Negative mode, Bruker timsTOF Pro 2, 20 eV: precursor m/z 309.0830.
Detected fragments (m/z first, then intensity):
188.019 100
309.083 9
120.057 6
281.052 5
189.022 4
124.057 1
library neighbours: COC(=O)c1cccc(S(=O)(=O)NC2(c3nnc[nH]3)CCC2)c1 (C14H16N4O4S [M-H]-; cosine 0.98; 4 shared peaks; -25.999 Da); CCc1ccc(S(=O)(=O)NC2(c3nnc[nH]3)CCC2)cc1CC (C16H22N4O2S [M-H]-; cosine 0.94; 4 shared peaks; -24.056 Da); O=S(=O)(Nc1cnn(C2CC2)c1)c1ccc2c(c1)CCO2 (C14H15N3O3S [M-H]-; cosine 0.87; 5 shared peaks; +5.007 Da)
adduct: [M-H]-
candidate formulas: C13H15FN4O2S (+1.0 ppm), C17H20Cl2O (+3.7 ppm), C7H18Cl2F2N6O (+5.0 ppm), C7H15ClF4N6O (-9.4 ppm); 59 CHNOPSFCl formulas within 10 ppm
formula: C13H15FN4O2S
precursor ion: C13H14FN4O2S-
fragments: 281.052 C11H10FN4O2S-; 188.019 C7H7FNO2S-
smiles: C1CCC1(NS(=O)(=O)c1cc(C)cc(F)c1)c1nnc[nH]1
